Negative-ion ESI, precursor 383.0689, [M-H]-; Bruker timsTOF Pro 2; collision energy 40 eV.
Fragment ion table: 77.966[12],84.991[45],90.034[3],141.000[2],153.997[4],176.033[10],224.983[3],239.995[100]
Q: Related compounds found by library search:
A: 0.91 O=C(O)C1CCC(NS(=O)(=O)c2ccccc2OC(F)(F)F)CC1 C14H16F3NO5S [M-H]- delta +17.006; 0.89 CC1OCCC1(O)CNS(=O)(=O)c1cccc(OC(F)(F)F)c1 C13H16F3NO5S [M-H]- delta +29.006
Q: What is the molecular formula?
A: C17H15F3N2O3S
Q: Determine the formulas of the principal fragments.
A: 239.995 C7H5F3NO3S-; 153.997 C6H4NO2S-; 84.991 CF3O-; 77.966 NO2S-
Q: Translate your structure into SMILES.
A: O=S(=O)(NCCc1c[nH]c2ccccc12)c1ccccc1OC(F)(F)F
